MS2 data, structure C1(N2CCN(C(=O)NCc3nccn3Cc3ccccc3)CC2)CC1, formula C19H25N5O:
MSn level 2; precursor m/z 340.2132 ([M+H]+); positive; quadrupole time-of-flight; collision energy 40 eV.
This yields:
strong (>30%): 91.055
medium (5-30%): 214.098 127.124
weak (<5%): 171.092 81.045 98.096
